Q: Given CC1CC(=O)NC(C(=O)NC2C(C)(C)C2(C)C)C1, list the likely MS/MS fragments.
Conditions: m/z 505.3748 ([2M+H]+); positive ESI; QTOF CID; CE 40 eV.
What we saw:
{"peak_list": [[97.102, 4, "C7H13+"], [112.076, 100, "C6H10NO+"], [114.128, 31, "C7H16N+"], [124.076, 6, "C7H10NO+"], [141.103, 9, "C7H13N2O+"], [157.098, 10, "C7H13N2O2+"], [169.098, 92, "C8H13N2O2+"], [253.192, 78, "C14H25N2O2+"]]}
